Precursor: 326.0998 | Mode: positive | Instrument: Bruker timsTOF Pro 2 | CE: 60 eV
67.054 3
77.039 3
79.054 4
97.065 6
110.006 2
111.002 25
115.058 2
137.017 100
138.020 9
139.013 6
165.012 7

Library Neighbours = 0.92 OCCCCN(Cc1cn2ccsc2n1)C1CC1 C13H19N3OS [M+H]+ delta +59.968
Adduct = [M+H]+
Neutral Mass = 325.0919
Formula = C14H19N3O2S2
Precursor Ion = C14H20N3O2S2+
Groups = amide, thioether, imidazole, thiazole
Smiles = CSC1(CNC(=O)Cc2cn3ccsc3n2)CCOCC1
